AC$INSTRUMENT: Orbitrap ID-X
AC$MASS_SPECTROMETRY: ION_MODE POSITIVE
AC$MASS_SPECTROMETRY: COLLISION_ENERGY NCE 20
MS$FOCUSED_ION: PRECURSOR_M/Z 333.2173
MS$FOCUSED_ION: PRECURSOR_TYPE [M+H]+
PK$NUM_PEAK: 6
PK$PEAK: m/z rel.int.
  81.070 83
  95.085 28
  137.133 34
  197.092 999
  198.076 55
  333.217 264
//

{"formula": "C19H28N2O3", "smiles": "O=C(NC1CCC2CCCCC2C1)c1coc(C2CCOCC2)n1"}
